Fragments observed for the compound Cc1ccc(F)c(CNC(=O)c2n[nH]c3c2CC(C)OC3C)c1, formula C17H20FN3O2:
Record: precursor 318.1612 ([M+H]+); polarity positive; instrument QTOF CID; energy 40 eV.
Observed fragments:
strong (>30%): 123.061
medium (5-30%): 103.055 135.056 179.082
weak (<5%): 77.039
CCS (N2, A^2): 176.4
